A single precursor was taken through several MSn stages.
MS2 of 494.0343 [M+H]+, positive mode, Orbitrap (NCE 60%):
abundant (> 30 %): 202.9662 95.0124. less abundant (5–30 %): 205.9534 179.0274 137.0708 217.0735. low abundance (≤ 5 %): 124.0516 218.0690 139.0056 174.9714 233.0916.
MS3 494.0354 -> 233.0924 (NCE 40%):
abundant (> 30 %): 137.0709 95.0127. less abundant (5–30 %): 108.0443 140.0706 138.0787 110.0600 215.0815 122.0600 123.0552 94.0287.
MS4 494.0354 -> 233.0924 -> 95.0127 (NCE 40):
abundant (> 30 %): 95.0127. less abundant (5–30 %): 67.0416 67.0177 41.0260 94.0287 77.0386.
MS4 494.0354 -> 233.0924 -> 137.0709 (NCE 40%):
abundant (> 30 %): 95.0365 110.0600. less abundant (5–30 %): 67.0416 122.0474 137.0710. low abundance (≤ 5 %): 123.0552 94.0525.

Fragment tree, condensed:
C21H18Cl2N3O5S+ -(C9H5Cl2NO2S)-> C12H13N2O3+ -(C7H10N2O)-> C5H3O2+
C21H18Cl2N3O5S+ -(C9H5Cl2NO2S)-> C12H13N2O3+ -(C5H4O2)-> C7H9N2O+
Q: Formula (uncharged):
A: C21H17Cl2N3O5S
Q: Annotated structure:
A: COc1ccc(NC(=O)c2ccco2)cc1NC(=S)NC(=O)c1cc(Cl)cc(Cl)c1OC
